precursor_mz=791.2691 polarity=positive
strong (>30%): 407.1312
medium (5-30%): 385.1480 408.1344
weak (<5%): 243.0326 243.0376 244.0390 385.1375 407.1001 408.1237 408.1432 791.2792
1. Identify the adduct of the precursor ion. [2M+Na]+
2. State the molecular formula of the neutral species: C17H19F3N4O3
3. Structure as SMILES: CNC(=O)C1(C)CCN(C(=O)c2ccc3c(c2)[nH]c(=O)n3CC(F)(F)F)C1
4. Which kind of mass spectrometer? Bruker timsTOF Pro 2
5. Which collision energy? stepped 20/40/60 eV
6. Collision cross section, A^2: 269.7
